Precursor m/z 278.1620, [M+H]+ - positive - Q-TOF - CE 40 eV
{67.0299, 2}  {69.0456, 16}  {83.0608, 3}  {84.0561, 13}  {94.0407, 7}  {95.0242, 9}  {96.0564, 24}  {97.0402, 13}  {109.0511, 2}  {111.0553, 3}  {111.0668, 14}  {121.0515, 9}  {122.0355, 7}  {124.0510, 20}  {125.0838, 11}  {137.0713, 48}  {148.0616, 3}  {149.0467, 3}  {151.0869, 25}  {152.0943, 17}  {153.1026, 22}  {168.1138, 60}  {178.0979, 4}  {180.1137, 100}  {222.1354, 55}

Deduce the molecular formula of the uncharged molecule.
C13H19N5O2
Structure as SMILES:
CCc1nc(Cn2cc(NC(=O)C(C)(C)C)cn2)no1
